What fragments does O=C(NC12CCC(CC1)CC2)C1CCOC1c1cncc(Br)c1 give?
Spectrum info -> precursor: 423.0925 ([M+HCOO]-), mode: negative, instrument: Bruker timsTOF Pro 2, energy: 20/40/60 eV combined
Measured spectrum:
ProductMz = 377.0873; 192.1404; 379.0928; 192.1364; 351.0510; 349.0582
I = 100; 25; 22; 17; 11; 7
Ion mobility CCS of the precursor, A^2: 194.0
